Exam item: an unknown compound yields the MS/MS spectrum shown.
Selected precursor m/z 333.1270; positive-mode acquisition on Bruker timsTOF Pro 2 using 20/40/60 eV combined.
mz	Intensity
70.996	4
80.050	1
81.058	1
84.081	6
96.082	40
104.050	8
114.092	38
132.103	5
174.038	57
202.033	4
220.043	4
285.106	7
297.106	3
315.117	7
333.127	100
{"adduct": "[M+H]+", "formula": "C17H20N2O3S", "smiles": "O=C(Cc1csc(-c2ccccc2)n1)N1CCCC(O)(CO)C1", "name": "1-[3-hydroxy-3-(hydroxymethyl)piperidin-1-yl]-2-(2-phenyl-1,3-thiazol-4-yl)ethan-1-one"}
